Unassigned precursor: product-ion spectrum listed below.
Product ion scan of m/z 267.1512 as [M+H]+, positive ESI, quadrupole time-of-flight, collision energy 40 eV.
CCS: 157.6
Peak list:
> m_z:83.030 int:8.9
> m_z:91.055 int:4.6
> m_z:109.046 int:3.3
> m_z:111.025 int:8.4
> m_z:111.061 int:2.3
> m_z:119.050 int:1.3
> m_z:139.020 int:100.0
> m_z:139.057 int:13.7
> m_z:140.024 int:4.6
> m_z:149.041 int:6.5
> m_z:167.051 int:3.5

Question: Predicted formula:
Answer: C14H19FN2O2
Question: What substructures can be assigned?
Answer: amide, primary amine, benzene ring, pyrrolidine, aryl fluoride
Question: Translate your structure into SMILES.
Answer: CCOc1c(F)cccc1C(=O)N1CCC(CN)C1
Question: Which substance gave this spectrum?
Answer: 1-[1-(2-ethoxy-3-fluorobenzoyl)pyrrolidin-3-yl]methanamine
